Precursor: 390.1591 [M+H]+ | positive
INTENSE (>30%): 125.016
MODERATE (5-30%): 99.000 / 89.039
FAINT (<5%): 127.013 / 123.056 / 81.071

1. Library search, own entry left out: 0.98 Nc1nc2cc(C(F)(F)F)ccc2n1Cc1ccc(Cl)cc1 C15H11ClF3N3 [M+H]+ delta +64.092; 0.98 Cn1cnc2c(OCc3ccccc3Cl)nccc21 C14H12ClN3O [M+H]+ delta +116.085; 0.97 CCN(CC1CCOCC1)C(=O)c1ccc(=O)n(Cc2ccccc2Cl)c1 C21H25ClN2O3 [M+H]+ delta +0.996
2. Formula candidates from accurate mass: C17H25ClFN3O4 (+0.2 ppm), C20H24ClN3O3 (+3.1 ppm), C16H20FN9S (-7.2 ppm); 104 CHNOPSFCl formulas within 10 ppm
3. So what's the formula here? C20H24ClN3O3
4. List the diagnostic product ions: 125.016 = chlorobenzyl
5. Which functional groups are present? carboxylic acid, amide, benzene ring, pyrazole, aryl chloride
6. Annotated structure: Cc1nn(Cc2ccccc2Cl)c(C)c1C(=O)NC1CCC(C(=O)O)CC1
7. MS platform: Bruker timsTOF Pro 2
8. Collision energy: 60 eV
9. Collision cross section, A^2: 200.5
